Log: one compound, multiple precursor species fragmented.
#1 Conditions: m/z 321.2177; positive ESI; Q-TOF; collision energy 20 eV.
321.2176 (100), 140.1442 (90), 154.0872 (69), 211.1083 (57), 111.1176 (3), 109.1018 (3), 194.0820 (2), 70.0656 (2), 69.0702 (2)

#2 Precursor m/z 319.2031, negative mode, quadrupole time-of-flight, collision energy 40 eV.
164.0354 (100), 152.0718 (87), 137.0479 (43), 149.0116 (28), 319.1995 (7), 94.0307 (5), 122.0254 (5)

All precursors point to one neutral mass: 320.2104 from 321.2177 as [M+H]+; 320.2104 from 319.2031 as [M-H]-.
Formula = C18H28N2O3
Fragments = from the [M-H]- precursor, 164.0354 C8H6NO3-, 152.0718 C8H10NO2-, 137.0479 C7H7NO2-, 94.0307 C5H4NO-
Smiles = COc1cc(NC(=O)CNC2CCC(C)C(C)C2)cc(OC)c1
Name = N-(3,5-dimethoxyphenyl)-2-[(3,4-dimethylcyclohexyl)amino]acetamide
